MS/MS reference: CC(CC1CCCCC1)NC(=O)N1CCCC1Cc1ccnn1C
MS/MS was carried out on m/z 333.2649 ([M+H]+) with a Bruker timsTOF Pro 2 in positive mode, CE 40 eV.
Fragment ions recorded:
70.066:44 95.061:7 97.077:100 123.056:10 149.108:8 164.119:4 166.134:6 192.114:64
CCS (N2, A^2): 189.3
